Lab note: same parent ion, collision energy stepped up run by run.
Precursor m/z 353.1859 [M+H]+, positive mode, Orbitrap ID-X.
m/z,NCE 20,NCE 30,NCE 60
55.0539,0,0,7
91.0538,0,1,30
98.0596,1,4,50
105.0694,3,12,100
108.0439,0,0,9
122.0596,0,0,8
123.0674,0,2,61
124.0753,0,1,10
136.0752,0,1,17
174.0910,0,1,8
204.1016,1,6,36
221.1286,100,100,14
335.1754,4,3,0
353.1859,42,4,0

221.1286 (C12H17N2O2+) dominates at low energy and 105.0694 (C8H9+) at high energy.
fragments	221.1286 C12H17N2O2+, 204.1016 C12H14NO2+, 136.0752 C8H10NO+, 123.0674 C7H9NO+, 105.0694 C8H9+, 98.0596 C5H8NO+, 91.0538 C7H7+
formula	C21H24N2O3
smiles	COc1ccc(N2CC(CNC(=O)CCc3ccccc3)CC2=O)cc1
